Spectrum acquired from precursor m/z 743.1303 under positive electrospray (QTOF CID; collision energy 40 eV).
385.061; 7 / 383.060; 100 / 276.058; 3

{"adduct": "[2M+Na]+", "formula": "C13H14F2N4O4S", "precursor_ion": "C26H28F4N8NaO8S2+"}
